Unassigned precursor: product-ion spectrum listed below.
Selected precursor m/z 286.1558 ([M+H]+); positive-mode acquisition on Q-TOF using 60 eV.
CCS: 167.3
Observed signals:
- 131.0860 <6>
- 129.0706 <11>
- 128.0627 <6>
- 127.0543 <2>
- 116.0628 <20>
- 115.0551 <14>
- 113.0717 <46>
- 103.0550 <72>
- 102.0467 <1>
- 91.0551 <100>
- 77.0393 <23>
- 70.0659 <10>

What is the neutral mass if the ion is [M+H]+? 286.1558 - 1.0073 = 285.1485 Da.
With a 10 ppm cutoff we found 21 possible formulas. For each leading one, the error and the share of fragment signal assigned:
C13H20FN3O3 -1.2 ppm, 92%
C16H19N3O2 +2.8 ppm, 99%
C9H16FN9O +8.2 ppm, 100%
Tied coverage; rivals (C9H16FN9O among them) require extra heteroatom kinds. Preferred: C16H19N3O2, +2.8 ppm, RDBE 9.
Proposed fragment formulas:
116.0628 C9H8+, loss of C7H12N3O2
113.0717 C5H9N2O+, loss of C11H11NO
103.0550 C8H7+, loss of C8H13N3O2
91.0551 C7H7+, loss of C9H13N3O2
77.0393 C6H5+, loss of C10H15N3O2; phenyl
Fragments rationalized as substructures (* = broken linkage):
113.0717 *Nc1nc(C)c(C)o1
77.0393 *c1ccccc1
Structure: Cc1nc(NC(=O)NC2(c3ccccc3)CCC2)oc1C (C16H19N3O2).
